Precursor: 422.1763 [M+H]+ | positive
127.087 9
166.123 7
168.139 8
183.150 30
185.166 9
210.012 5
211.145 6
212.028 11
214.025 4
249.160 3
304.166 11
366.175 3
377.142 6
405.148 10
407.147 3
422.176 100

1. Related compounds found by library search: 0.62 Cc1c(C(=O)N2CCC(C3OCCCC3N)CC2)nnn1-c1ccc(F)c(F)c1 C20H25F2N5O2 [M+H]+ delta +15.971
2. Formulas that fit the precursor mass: C15H28ClF4N5S (0.0 ppm), C16H27N3O10 (-1.5 ppm), C18H30ClFN3O3P (-1.7 ppm), C20H25ClFN5O2 (+2.2 ppm); 139 CHNOPSFCl formulas within 10 ppm
3. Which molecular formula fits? C20H25ClFN5O2
4. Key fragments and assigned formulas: 405.148 C20H23ClFN4O2+; 211.145 C11H19N2O2+; 185.166 C10H21N2O+; 183.150 C10H19N2O+; 168.139 C10H18NO+
5. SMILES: C1CN(C(=O)c2nnn(-c3ccc(F)c(Cl)c3)c2C)CCC1C1OCCCC1N
6. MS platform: Bruker timsTOF Pro 2
7. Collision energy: 20 eV
8. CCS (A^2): 203.9
